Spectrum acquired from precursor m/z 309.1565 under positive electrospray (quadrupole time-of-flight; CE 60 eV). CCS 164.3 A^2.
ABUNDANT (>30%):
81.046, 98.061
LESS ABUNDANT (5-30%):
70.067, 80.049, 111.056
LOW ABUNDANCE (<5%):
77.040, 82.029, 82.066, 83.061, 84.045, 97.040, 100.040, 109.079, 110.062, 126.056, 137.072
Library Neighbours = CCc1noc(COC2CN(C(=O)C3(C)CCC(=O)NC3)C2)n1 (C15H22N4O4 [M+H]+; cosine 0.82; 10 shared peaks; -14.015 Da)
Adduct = [M+H]+
Candidate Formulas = C14H20N4O4 (+2.5 ppm), C16H24ClF3 (-8.6 ppm), C13H23F2N2O2P (+8.8 ppm); 24 CHNOPSFCl formulas within 10 ppm
Formula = C14H20N4O4
Precursor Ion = C14H21N4O4+
Fragments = 111.056 C5H7N2O+, 98.061 C5H8NO+, 81.046 C4H5N2+
Diagnostic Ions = 70.067 = pyrrolinium (proline/pyrrolidine immonium)
Name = 4-{3-[(3-ethyl-1,2,4-oxadiazol-5-yl)methoxy]azetidine-1-carbonyl}-1-methylpyrrolidin-2-one
Smiles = CCc1noc(COC2CN(C(=O)C3CC(=O)N(C)C3)C2)n1
